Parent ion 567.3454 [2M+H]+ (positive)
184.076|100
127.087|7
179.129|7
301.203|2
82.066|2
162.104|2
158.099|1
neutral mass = 283.1685
formula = C17H21N3O
fragments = 184.076 C12H10NO+; 127.087 C6H11N2O+
groups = amide; primary amine; benzene ring; pyrrolidine
smiles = Cn1c(C(=O)N2CCC(CN)C2)ccc1-c1ccccc1
instrument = Bruker timsTOF Pro 2
collision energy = 60 eV
ccs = 243.9
